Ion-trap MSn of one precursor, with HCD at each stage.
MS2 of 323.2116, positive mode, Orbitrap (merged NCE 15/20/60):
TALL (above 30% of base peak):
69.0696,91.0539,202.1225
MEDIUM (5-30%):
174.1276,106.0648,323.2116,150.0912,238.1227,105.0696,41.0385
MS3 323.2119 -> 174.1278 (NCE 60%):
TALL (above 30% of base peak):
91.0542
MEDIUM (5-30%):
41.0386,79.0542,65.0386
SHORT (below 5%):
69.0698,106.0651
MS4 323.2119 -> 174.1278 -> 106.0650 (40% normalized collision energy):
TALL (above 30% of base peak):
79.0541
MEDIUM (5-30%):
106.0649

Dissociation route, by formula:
C21H27N2O+ -(C9H11NO)-> C12H16N+ -(C5H8)-> C7H8N+
Q: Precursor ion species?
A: [M+H]+
Q: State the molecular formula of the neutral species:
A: C21H26N2O
Q: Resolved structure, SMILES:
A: CC(C1CC1)N(Cc1ccccc1)C(=O)CC(N)c1ccccc1
